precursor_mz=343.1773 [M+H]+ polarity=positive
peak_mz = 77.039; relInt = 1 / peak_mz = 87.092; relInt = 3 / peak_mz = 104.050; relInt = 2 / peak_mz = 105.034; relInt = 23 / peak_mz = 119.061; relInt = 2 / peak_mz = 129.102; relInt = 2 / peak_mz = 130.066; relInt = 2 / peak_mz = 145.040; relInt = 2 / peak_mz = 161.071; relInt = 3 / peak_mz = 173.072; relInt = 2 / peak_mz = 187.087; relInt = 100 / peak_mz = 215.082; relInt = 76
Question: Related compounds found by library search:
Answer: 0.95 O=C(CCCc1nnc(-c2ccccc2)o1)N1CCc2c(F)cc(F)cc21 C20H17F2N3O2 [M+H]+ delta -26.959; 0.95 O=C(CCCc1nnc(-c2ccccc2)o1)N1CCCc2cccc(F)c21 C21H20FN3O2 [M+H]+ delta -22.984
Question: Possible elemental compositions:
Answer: C13H25F3N4OS (-0.3 ppm), C18H22N4O3 (+2.4 ppm), C14H26F3N2O2P (+4.7 ppm), C14H28ClFN2O4 (-6.3 ppm); 46 CHNOPSFCl formulas within 10 ppm
Question: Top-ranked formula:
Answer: C18H22N4O3
Question: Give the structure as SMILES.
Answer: C(=O)(CCCc1nnc(-c2ccccc2)o1)N1CCN(C(C)=O)CC1
Question: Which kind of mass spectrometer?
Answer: Bruker timsTOF Pro 2
Question: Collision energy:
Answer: 40 eV
Question: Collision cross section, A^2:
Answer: 172.7
